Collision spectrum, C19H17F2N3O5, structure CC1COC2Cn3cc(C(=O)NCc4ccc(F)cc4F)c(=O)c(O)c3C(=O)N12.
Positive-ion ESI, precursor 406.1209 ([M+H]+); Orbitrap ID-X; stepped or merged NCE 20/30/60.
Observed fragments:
strong (>30%): 127.0353 [C7H5F2+] 281.0774
medium (5-30%): 406.1210 [C19H18F2N3O5+] 253.0825 100.0757 [C5H10NO+] 235.0720 219.0770 [C11H11N2O3+]
weak (<5%): 154.0136 58.0652 [C3H8N+] 263.0670 200.0194 177.0298 [C8H5N2O3+] 363.1158 [C18H17F2N2O4+]
